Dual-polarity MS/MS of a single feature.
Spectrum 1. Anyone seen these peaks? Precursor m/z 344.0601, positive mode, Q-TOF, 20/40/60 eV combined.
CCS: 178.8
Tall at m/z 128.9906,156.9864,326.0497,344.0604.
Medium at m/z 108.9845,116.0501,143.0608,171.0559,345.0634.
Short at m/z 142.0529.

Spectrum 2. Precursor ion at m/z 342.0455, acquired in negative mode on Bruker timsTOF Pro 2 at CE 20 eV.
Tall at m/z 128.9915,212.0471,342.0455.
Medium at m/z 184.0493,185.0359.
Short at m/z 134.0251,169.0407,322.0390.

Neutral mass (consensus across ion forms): 343.0528 from 344.0601 as [M+H]+, 343.0528 from 342.0455 as [M-H]-
formula: C17H11ClFN3O2
fragments: from the [M+H]+ precursor, 326.0497 C17H10ClFN3O+; 156.9864 C7H3ClFO+; 143.0608 C9H7N2+; 128.9906 C6H3ClF+; 108.9845 C6H2Cl+
smiles: c1ccc(NC(=O)c2cc(Cl)ccc2F)cc1Oc1cccnn1
